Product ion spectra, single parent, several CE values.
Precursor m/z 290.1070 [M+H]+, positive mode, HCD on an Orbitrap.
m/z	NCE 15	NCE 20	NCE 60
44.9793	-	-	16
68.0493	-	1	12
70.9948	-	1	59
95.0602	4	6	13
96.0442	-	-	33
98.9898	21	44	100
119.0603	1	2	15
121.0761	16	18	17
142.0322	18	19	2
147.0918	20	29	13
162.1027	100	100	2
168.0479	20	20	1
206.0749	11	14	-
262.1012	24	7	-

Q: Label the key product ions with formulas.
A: 162.1027 C9H12N3+; 147.0918 C9H11N2+; 121.0761 C7H9N2+; 119.0603 C7H7N2+; 96.0442 C5H6NO+; 95.0602 C5H7N2+; 68.0493 C4H6N+
Q: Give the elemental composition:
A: C13H15N5OS
Q: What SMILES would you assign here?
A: c1cccnc1N1CCN(C(=O)c2snnc2C)CC1
